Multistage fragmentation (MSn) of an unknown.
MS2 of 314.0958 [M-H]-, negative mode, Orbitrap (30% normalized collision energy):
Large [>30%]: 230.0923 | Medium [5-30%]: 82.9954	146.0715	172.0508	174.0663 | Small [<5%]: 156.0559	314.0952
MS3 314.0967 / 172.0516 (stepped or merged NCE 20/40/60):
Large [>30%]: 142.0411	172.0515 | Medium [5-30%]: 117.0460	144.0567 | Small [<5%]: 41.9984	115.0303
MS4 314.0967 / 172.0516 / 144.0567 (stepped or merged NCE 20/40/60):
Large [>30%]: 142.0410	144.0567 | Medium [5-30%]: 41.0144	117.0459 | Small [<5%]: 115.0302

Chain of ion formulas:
C16H16N3O2S-, minus C7H10OS gives C9H6N3O-, minus CO gives C8H6N3-
Q: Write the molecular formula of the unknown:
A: C16H17N3O2S
Q: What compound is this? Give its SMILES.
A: c1cccc2nc(NCCCO)n(CC(=O)c3cccs3)c12
